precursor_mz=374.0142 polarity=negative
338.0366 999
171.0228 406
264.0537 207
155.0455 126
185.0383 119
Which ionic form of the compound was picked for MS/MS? [M+Cl]-
Possible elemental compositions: C14H14ClN3O3S (+1.1 ppm), C8H17F3N3O2PS2 (-1.2 ppm), C13H16Cl2FNO4 (+2.2 ppm), C12H5N9O4 (-4.9 ppm); 58 CHNOPSFCl formulas within 5 ppm
Top-ranked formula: C14H14ClN3O3S
Which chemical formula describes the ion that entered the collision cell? C14H14Cl2N3O3S-
MS2 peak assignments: 338.0366 C14H13ClN3O3S-, 185.0383 C7H9N2O2S-, 171.0228 C6H7N2O2S-
Notes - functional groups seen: amide, thioether, benzene ring, pyrimidine, aryl chloride
Inferred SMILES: Cn1c(SCC(=O)Nc2ccc(Cl)cc2)cc(=O)n(C)c1=O
MS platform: Orbitrap ID-X
Energy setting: 20% (normalized)
